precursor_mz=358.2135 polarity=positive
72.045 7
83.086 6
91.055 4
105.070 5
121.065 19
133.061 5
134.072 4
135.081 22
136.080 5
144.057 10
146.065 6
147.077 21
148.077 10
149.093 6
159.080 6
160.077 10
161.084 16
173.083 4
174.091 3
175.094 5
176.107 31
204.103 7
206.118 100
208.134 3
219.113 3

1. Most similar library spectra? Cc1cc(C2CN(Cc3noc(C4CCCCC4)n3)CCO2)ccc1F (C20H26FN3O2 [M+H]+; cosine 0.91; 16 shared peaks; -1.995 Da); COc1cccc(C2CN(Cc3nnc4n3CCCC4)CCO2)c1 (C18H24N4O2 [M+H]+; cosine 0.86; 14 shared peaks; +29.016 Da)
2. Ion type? [M+H]+
3. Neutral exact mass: 357.2052
4. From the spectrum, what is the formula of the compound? C20H27N3O3
5. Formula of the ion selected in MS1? C20H28N3O3+
6. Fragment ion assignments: 206.118 C12H16NO2+, 176.107 C11H14NO+, 161.084 C10H11NO+, 160.077 C10H10NO+, 148.077 C9H10NO+, 144.057 C8H6N3+, 135.081 C9H11O+, 121.065 C8H9O+
7. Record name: 4-[(5-cyclohexyl-1,2,4-oxadiazol-3-yl)methyl]-2-(3-methoxyphenyl)morpholine
8. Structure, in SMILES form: COc1cccc(C2CN(Cc3noc(C4CCCCC4)n3)CCO2)c1
9. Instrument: Bruker timsTOF Pro 2
10. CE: 40 eV
11. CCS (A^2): 197.7
